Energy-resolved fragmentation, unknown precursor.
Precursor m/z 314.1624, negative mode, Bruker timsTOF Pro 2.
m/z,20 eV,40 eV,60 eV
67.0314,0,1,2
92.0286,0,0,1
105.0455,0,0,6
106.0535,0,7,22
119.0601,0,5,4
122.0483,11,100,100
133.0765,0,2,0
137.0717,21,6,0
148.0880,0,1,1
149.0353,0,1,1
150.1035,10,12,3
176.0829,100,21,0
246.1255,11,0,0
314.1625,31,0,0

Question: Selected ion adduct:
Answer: [M-H]-
Question: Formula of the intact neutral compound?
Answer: C16H21N5O2
Question: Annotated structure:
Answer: COc1ncc(C)cc1NC(=O)N1CCCCC1c1cn[nH]c1
Question: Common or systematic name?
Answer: N-(2-methoxy-5-methylpyridin-3-yl)-2-(1H-pyrazol-4-yl)piperidine-1-carboxamide
